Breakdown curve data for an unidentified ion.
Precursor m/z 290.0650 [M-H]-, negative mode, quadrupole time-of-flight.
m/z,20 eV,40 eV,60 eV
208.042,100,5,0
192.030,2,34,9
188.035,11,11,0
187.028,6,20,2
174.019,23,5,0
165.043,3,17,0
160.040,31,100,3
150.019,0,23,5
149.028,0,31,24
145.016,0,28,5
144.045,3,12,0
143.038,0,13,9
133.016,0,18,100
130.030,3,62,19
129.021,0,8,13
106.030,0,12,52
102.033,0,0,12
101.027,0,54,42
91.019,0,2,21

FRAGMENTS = 208.042 C10H7FNO3-, 192.030 C9H6NO4-, 188.035 C10H6NO3-, 187.028 C10H5NO3-, 174.019 C9H4NO3-, 165.043 C8H7NO3-, 160.040 C9H6NO2-, 145.016 C8H3NO2-
FORMULA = C12H12F3NO4
SMILES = COC(=O)c1ccc(NC(C)=O)c(OCC(F)(F)F)c1
